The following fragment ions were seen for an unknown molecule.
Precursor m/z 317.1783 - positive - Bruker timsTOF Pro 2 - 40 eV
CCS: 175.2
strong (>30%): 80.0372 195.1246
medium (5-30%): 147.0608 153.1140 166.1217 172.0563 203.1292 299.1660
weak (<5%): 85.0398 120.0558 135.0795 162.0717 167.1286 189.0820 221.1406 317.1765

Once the [M+H]+ adduct is accounted for, M = 317.1783 - 1.0073 = 316.1710 Da.
How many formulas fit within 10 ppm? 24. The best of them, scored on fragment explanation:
C14H22F2N4O2 -0.2 ppm, 87%
C17H21FN4O +3.4 ppm, 100%
C10H18F2N10 +8.3 ppm, 96%
C12H24N6O2S +9.1 ppm, 94%
The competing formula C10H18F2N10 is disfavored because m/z 299.1660, explained by C17H21FN4O as C17H20FN4+, is not a subformula ion of it.
Fragment-based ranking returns C17H21FN4O; error = +3.4 ppm, RDBE = 9.
The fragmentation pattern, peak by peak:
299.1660 C17H20FN4+, loss of water (H2O)
221.1406 C11H17N4O+, loss of C6H5F
203.1292 C11H15N4+, loss of C6H7FO
195.1246 C9H15N4O+, loss of C8H7F
162.0717 C10H9FN+, loss of C7H13N3O
153.1140 C7H13N4+, loss of C10H9FO
147.0608 C10H8F+, loss of C7H14N4O
Formula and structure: C17H21FN4O; c1cc(F)ccc1C1CC(O)CN1c1nnc(CC)c(CC)n1
